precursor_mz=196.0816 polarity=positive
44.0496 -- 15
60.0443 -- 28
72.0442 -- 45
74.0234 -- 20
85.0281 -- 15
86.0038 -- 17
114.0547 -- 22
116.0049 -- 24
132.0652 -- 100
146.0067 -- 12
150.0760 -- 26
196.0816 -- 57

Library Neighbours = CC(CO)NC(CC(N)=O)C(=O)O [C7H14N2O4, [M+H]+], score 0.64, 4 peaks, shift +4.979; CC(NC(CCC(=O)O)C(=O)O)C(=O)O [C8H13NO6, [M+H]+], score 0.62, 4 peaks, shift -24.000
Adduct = [M+H]+
Formula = C6H13NO6
Fragments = 150.0760 C5H12NO4+, 132.0652 C5H10NO3+, 114.0547 C5H8NO2+, 72.0442 C3H6NO+, 60.0443 C2H6NO+
Neutral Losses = CH2O2 (formic acid (or H2O + CO)) to 150.0760
Rdbe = 1
Class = Carboxylic acids and derivatives
Smiles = NC(C(=O)O)C(O)C(O)C(O)CO
Name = D-Glucosaminic acid
Reported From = Phaseolus vulgaris
Instrument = Orbitrap ID-X
Collision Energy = NCE 20/30/60 merged
